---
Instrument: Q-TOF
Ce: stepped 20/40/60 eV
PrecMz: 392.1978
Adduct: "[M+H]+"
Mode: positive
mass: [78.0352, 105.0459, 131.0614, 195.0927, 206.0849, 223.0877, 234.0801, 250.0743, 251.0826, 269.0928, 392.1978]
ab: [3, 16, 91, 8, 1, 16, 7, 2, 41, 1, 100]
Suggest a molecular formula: C23H25N3O3. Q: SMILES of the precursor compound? O=C(c1cccc(OCc2cn3ccccc3n2)c1)N(CC1CCOC1)C1CC1.
